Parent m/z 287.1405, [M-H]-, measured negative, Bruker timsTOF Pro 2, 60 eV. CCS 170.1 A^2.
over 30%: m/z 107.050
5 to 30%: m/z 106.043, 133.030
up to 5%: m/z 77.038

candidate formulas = C8H22ClFN6O2 (+0.3 ppm), C16H20N2O3 (+1.3 ppm), C11H23F3N2OS (-1.9 ppm); 20 CHNOPSFCl formulas within 10 ppm
formula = C16H20N2O3
fragments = 133.030 C8H5O2-; 107.050 C7H7O-; 106.043 C7H6O-
smiles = CC1CC1N1CC(NC(=O)Cc2ccccc2O)CC1=O
